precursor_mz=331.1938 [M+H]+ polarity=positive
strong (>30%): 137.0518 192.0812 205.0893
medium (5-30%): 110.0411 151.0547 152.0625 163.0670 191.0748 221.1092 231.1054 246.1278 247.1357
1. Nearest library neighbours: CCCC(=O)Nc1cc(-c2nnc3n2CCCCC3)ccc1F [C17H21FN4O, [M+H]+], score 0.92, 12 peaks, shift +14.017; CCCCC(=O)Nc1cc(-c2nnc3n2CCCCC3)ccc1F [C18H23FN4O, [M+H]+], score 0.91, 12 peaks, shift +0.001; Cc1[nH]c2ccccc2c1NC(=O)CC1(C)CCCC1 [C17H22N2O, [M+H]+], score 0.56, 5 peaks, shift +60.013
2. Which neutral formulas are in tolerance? C20H27ClN2 (+0.7 ppm), C10H25ClF2N8 (+2.0 ppm), C18H23FN4O (+2.8 ppm), C15H27FN4OS (-7.4 ppm), C9H27ClN8O3 (-8.9 ppm); 28 CHNOPSFCl formulas within 10 ppm
3. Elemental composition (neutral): C18H23FN4O
4. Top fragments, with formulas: 247.1357 C13H16FN4+; 231.1054 C12H12FN4+; 205.0893 C10H10FN4+; 191.0748 C9H8FN4+; 110.0411 C6H5FN+
5. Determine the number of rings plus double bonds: 9
6. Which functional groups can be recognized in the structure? amide; benzene ring; aryl fluoride
7. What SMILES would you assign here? CC(C)CC(=O)Nc1cc(-c2nnc3n2CCCCC3)ccc1F
8. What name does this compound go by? N-(2-fluoro-5-{5H,6H,7H,8H,9H-[1,2,4]triazolo[4,3-a]azepin-3-yl}phenyl)-3-methylbutanamide
9. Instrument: Bruker timsTOF Pro 2
10. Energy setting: 60 eV
11. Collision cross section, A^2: 184.6
